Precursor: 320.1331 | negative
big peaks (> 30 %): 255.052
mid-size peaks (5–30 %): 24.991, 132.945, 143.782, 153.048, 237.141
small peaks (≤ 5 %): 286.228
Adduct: [M-H]-
Neutral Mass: 321.1401
Formula: C15H17F2N5O
Smiles: O=C(Cn1nnc(-c2ccccc2)n1)NC1CCC(F)(F)CC1
Name: N-(4,4-difluorocyclohexyl)-2-(5-phenyl-2H-1,2,3,4-tetrazol-2-yl)acetamide
Instrument: Bruker timsTOF Pro 2
Collision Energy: 60 eV
Ccs: 190.7
